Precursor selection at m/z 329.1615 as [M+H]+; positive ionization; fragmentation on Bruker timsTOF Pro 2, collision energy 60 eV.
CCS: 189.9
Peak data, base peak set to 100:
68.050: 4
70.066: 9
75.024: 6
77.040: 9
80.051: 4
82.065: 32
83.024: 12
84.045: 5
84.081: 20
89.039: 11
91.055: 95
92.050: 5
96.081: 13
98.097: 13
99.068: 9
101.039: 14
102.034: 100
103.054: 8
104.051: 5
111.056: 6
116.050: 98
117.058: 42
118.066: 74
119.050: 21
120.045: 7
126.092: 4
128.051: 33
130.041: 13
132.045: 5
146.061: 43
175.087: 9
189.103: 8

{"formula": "C17H20N4O3", "fragments": "146.061 C9H8NO+, 128.051 C9H6N+, 118.066 C8H8N+, 117.058 C8H7N+, 116.050 C8H6N+, 102.034 C7H4N+, 91.055 C7H7+, 82.065 C5H8N+", "groups": "tertiary amine; nitrile; benzene ring; morpholine", "smiles": "Cc1noc(C2CN(CCOc3cccc(C#N)c3)CC(C)O2)n1"}
